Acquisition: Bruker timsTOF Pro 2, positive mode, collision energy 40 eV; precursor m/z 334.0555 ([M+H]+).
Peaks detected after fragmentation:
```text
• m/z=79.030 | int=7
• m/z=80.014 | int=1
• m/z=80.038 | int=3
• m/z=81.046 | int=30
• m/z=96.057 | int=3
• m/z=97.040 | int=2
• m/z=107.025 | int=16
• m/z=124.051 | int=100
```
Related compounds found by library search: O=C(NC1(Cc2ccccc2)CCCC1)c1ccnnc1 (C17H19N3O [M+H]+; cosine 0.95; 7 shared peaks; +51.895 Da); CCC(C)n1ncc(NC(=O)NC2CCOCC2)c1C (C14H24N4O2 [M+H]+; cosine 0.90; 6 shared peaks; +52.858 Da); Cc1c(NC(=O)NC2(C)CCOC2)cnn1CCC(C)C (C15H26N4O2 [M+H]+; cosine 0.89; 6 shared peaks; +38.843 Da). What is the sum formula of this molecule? C15H16BrN3O. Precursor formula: C15H17BrN3O+. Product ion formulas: 124.051 C5H6N3O+; 107.025 C5H3N2O+; 81.046 C4H5N2+. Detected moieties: amide, benzene ring, aryl bromide. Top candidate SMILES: CC(C)(Cc1ccc(Br)cc1)NC(=O)c1ccnnc1.
